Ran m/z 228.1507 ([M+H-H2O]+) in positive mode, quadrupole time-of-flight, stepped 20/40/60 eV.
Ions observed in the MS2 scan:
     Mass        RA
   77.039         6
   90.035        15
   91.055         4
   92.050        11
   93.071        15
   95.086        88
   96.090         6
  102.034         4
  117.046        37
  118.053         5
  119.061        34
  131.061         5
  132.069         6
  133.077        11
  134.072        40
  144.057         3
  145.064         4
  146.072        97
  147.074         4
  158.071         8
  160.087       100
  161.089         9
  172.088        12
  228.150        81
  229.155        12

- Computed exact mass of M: 245.1528
- Molecular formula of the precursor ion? C14H18N3+
- Assign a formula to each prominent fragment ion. 160.087 C9H10N3+, 146.072 C8H8N3+, 134.072 C7H8N3+, 117.046 C7H5N2+, 95.086 C7H11+
- Calculated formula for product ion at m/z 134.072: C7H8N3+
- For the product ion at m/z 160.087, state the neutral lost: C5H8
- Which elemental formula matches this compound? C14H19N3O
- Index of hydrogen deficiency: 7
- Functional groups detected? alcohol, aniline nitrogen, nitrile, pyridine
- Give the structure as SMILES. Cc1ccnc(N2CCCC(C)(O)CC2)c1C#N
